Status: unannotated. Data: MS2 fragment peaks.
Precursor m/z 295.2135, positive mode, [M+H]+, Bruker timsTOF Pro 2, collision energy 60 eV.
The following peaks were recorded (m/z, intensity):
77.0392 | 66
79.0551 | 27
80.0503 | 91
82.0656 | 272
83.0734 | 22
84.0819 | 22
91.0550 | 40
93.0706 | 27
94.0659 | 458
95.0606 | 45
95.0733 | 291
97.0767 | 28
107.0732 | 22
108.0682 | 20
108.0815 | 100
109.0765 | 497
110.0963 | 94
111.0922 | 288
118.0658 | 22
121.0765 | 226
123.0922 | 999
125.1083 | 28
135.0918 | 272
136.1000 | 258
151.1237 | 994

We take [M+H]+, so the intact neutral weighs 295.2135 - 1.0073 = 294.2062 Da.
Considering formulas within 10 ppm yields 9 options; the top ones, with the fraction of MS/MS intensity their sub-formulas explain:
C8H26N10S -0.1 ppm, 20%
C12H27FN4O3 -1.7 ppm, 7%
C15H26N4O2 +2.2 ppm, 100%
C8H23FN10O +7.4 ppm, 45%
Taking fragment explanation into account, C15H26N4O2 ranks highest (+2.2 ppm; RDBE 5).
Breaking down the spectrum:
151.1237 C9H15N2+, loss of C6H12N2O2
123.0922 C7H11N2+, loss of C8H16N2O2
109.0765 C6H9N2+, loss of C9H18N2O2
95.0733 C6H9N+, loss of C9H18N3O2
94.0659 C6H8N+, loss of C9H19N3O2
The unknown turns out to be 1-(oxan-3-yl)-3-[1-(1,3,5-trimethyl-1H-pyrazol-4-yl)propan-2-yl]urea; its formula is C15H26N4O2 and its SMILES is Cc1nn(C)c(C)c1CC(C)NC(=O)NC1CCCOC1.
